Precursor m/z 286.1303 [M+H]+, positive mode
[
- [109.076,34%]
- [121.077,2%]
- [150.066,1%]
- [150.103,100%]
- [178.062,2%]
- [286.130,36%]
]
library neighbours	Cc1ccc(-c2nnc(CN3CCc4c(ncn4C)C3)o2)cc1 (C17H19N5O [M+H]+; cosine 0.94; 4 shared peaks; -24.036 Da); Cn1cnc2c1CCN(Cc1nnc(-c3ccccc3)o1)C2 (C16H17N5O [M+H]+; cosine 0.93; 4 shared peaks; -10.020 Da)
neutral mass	285.1226
candidate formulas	C14H15N5O2 (+1.6 ppm), C9H18F3N5S (-1.7 ppm), C11H19ClF3N3 (+3.7 ppm), C9H16ClN9 (+4.6 ppm), C8H20ClN5O4 (+9.3 ppm); 20 CHNOPSFCl formulas within 10 ppm
formula	C14H15N5O2
precursor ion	C14H16N5O2+
smiles	n1c(-c2ccoc2)noc1CN1CCc2c(ncn2C)C1
instrument	Bruker timsTOF Pro 2
collision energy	20 eV
ccs	158.2
